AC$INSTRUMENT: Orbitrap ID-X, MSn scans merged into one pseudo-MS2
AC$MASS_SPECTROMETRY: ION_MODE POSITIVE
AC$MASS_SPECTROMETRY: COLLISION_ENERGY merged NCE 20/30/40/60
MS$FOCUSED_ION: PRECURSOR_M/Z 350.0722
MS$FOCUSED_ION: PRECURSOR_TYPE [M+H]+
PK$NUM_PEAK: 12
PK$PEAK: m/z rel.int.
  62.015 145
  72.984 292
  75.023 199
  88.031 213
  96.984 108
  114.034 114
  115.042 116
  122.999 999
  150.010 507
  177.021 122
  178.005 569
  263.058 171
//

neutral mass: 349.0652
precursor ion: C16H17ClN3O2S+
fragments: 263.058 C13H12ClN2O2+, 178.005 C9H5ClNO+, 177.021 C9H6ClN2+, 150.010 C8H5ClN+, 75.023 C6H3+
formula: C16H16ClN3O2S
rdbe: 10
groups: amide, thioether, benzene ring, aryl chloride
smiles: CCSC1=NCCN1C(=O)c1c(-c2ccccc2Cl)noc1C
